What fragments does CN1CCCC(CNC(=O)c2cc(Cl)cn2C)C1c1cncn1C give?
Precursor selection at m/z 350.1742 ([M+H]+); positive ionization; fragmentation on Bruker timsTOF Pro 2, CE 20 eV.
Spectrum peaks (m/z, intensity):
110.097:315 (C7H12N+) | 142.006:124 (C6H5ClNO+) | 192.151:275 |
204.114:118 | 268.122:120 (C13H19ClN3O+) | 319.132:783 (C16H20ClN4O+) |
350.174:999 (C17H25ClN5O+)
